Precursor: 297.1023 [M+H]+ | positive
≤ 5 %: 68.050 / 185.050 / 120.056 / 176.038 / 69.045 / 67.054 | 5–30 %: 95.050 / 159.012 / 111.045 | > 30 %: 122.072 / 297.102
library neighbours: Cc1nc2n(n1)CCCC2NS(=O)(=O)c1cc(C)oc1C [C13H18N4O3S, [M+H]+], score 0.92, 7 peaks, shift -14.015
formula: C12H16N4O3S
fragments: 159.012 C6H7O3S+; 122.072 C6H8N3+; 95.050 C6H7O+
smiles: Cc1cc(S(=O)(=O)NC2CCCn3ncnc32)c(C)o1
instrument: Bruker timsTOF Pro 2
collision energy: 20/40/60 eV combined
ccs: 166.3
